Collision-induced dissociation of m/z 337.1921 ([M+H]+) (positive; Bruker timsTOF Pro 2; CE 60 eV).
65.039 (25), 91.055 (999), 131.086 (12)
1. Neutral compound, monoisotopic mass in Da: 336.1838
2. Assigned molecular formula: C21H24N2O2
3. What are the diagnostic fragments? 91.055 = benzyl/tropylium
4. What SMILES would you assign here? CCC(NC(=O)C(=O)N(Cc1ccccc1)C1CC1)c1ccccc1
5. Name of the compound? N-benzyl-N-cyclopropyl-N'-(1-phenylpropyl)ethanediamide
